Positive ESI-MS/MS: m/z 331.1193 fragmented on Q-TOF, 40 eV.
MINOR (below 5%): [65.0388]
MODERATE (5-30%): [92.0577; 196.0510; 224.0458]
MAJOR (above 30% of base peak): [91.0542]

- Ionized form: [M+H]+
- Molecular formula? C19H14N4O2
- Peak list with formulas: 224.0458 C12H6N3O2+; 196.0510 C11H6N3O+; 91.0542 C7H7+
- Are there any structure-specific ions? 91.0542 = benzyl/tropylium
- Detected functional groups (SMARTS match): amide; nitrile; benzene ring
- What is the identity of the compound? N-benzyl-3-[(5-cyanopyrazin-2-yl)oxy]benzamide
- Connectivity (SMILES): N#Cc1cnc(Oc2cccc(C(=O)NCc3ccccc3)c2)cn1
